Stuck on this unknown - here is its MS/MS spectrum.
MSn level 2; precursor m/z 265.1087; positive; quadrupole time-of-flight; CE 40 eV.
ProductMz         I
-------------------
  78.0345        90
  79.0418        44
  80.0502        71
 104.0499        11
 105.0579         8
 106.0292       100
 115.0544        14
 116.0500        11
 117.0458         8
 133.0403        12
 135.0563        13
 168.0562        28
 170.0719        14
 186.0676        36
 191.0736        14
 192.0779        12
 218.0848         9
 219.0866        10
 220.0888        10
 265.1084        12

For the [M+H]+ case the neutral comes to 265.1087 - 1.0073 = 264.1014 Da.
At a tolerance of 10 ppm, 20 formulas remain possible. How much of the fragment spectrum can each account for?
C15H12N4O +1.2 ppm, 96%
C12H13FN4O2 -3.1 ppm, 95%
C13H17N2O2P -5.1 ppm, 96%
C14H17ClN2O -5.7 ppm, 88%
Parsimony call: C15H12N4O (+1.2 ppm, RDBE 12) beats C13H17N2O2P, which covers the fragments equally but needs more heteroatom kinds.
How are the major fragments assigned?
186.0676 C10H8N3O+, loss of C5H5N
170.0719 C10H8N3+, loss of C5H5NO
168.0562 C10H6N3+, loss of C5H7NO
106.0292 C6H4NO+, loss of C9H9N3
80.0502 C5H6N+, loss of C10H7N3O
79.0418 C5H5N+, loss of C10H8N3O
78.0345 C5H4N+, loss of C10H9N3O
Explained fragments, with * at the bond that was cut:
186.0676 *C(=O)Nc1c[nH]nc1-c1ccccc1
106.0292 *C(=O)c1cccnc1
80.0502 *c1cccnc1
79.0418 *c1cccnc1
The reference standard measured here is N-(3-phenyl-1H-pyrazol-4-yl)pyridine-3-carboxamide, C15H12N4O, O=C(Nc1c[nH]nc1-c1ccccc1)c1cccnc1.
